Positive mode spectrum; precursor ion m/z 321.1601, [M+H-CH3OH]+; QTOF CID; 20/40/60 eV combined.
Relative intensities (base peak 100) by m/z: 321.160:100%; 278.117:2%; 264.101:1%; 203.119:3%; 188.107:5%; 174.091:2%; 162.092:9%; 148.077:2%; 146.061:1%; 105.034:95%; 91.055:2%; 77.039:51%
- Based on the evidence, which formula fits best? C21H24N2O3
- Please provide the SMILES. C1CCN(C(=O)C(OC)c2ccccc2)CCN1C(=O)c1ccccc1
